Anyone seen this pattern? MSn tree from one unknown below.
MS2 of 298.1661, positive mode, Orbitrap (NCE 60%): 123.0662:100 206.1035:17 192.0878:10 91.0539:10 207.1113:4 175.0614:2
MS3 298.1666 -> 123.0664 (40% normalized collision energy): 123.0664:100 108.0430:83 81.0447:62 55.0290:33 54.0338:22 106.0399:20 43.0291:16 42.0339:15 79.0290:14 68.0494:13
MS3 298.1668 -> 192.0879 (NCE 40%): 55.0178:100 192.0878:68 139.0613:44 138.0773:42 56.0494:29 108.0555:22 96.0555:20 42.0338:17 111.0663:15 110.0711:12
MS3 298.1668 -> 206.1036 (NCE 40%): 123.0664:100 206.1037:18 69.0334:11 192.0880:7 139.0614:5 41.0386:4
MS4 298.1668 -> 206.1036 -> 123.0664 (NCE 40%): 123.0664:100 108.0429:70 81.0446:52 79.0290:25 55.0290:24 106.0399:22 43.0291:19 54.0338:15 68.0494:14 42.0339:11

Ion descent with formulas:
C16H20N5O+ -(C11H13NO)-> C5H7N4+
C16H20N5O+ -(C8H10)-> C8H10N5O+
C16H20N5O+ -(C7H8)-> C9H12N5O+ -(C4H5NO)-> C5H7N4+
{"adduct": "[M+H]+", "formula": "C16H19N5O", "smiles": "C(C)(C)(Cc1ccccc1)c1nc(-c2cnn(C)c2N)no1"}
